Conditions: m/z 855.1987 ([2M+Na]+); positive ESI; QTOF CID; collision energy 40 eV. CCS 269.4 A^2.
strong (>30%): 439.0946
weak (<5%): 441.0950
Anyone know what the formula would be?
C20H20N2O6S
Calc. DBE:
12
